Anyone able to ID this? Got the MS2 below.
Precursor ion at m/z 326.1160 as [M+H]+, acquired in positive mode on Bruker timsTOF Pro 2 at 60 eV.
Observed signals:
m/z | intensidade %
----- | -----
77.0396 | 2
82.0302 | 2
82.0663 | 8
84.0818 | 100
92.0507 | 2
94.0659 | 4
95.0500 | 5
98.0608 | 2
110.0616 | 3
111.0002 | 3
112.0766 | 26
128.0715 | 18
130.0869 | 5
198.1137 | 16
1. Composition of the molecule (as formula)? C16H20ClNO4
2. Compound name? 1-[4-(2-chlorophenoxy)butanoyl]piperidine-3-carboxylic acid
3. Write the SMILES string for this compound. O=C(O)C1CCCN(C(=O)CCCOc2ccccc2Cl)C1
